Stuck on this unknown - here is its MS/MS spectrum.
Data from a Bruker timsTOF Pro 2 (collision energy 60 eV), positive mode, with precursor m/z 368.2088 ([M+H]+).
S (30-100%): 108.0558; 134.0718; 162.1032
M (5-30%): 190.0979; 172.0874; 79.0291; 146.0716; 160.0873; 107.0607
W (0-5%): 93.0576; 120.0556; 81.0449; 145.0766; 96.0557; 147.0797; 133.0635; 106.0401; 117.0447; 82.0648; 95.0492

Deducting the [M+H]+ adduct from the precursor gives 368.2088 - 1.0073 = 367.2015 Da.
Mass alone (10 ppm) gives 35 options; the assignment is C20H25N5O2, error +1.9 ppm, RDBE 11.
Main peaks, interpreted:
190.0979 C10H12N3O+, loss of C10H14N2O
172.0874 C10H10N3+, loss of C10H16N2O2
162.1032 C9H12N3+, loss of C11H14N2O2
146.0716 C8H8N3+, loss of C12H18N2O2
134.0718 C7H8N3+, loss of C13H18N2O2
108.0558 C5H6N3+, loss of C15H20N2O2
79.0291 C4H3N2+, loss of C16H23N3O2
The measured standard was 2-{N-methyl-1-[1-(pyrazin-2-yl)piperidin-4-yl]formamido}-N-(4-methylphenyl)acetamide (C20H25N5O2), SMILES Cc1ccc(NC(=O)CN(C)C(=O)C2CCN(c3cnccn3)CC2)cc1.
